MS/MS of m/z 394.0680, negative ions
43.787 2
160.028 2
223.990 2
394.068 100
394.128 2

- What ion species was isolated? [M-H]-
- Which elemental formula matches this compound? C17H15F2N3O4S
- Enter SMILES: CC(c1cc(F)ccc1F)N(C)S(=O)(=O)c1ccc2[nH]c(=O)[nH]c(=O)c2c1
- Compound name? N-[1-(2,5-difluorophenyl)ethyl]-N-methyl-2,4-dioxo-1,2,3,4-tetrahydroquinazoline-6-sulfonamide
- Instrument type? Orbitrap ID-X
- CE: 20% (normalized)
